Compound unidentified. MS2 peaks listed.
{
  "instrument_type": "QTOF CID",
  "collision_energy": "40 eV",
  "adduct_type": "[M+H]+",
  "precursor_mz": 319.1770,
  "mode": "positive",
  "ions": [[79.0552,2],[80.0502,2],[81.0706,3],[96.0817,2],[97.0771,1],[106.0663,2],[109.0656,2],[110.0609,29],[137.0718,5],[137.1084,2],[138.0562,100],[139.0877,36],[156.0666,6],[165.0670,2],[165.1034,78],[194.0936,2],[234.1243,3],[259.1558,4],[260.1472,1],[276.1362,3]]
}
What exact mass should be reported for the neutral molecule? 318.1692
Formula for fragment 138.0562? C7H8NO2+
Give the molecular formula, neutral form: C16H22N4O3
Notes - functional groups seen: amide, piperidine
Molecular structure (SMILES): CCCc1nc(C(=O)N2CCCC(c3nnc(C)o3)C2C)co1
